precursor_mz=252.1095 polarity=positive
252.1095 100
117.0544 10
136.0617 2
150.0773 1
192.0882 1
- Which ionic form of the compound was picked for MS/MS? [M+H]+
- Candidate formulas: C10H13N5O3 (+1.5 ppm), C8H15F2N5S (+2.4 ppm), C10H21NO2S2 (+3.4 ppm); 4 CHNOPSFCl formulas within 5 ppm
- Molecular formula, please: C10H13N5O3
- Annotate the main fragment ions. 117.0544 C5H9O3+
- m/z 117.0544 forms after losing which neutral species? C5H5N5
- So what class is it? Organoheterocyclic compounds > Imidazopyrimidines > Purines and purine derivatives
- Inferred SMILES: COC(=O)C(O)CCn1cnc2c(N)ncnc21
- MS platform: Orbitrap ID-X
- Collision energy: 15% (normalized)
